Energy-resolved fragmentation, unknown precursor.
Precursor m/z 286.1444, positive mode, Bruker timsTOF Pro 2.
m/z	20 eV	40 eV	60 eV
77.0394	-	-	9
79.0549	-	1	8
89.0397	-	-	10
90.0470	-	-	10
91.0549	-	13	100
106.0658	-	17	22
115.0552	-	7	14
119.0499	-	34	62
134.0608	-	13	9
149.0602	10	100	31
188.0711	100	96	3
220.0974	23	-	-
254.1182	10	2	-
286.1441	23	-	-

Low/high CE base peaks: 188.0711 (C11H10NO2+) / 91.0549 (C7H7+).
Which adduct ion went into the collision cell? [M+H]+
Assigned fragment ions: 220.0974 C12H14NO3+, 188.0711 C11H10NO2+, 149.0602 C9H9O2+, 134.0608 C8H8NO+, 119.0499 C8H7O+, 115.0552 C9H7+, 106.0658 C7H8N+, 91.0549 C7H7+
Neutral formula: C17H19NO3
Report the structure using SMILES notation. COC(=O)c1cccc(CNC(=O)C2CC3C=CC2C3)c1
Name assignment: methyl 3-[({bicyclo[2.2.1]hept-5-en-2-yl}formamido)methyl]benzoate
